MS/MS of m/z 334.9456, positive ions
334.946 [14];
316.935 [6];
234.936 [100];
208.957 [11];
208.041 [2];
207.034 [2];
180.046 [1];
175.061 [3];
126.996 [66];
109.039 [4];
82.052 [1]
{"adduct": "[M+H]+", "neutral_mass": "333.9385", "formula": "C8H7IN4OS", "neutral_losses": "H2O (water) to 316.935", "smiles": "c1(C(=O)Nc2nccs2)c(I)cnn1C", "instrument": "Orbitrap ID-X", "collision_energy": "30% (normalized)"}
